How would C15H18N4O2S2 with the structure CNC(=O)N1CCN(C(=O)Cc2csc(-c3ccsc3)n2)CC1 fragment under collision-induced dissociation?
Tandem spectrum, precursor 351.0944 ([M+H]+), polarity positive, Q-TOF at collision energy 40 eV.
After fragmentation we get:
above 30% of base peak: 87.092 [C4H11N2+], 179.994 [C8H6NS2+], 207.989 [C9H6NOS2+]
5-30%: 113.072 [C5H9N2O+], 181.991, 320.052 [C14H14N3O2S2+]
Ion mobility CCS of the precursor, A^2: 170.6
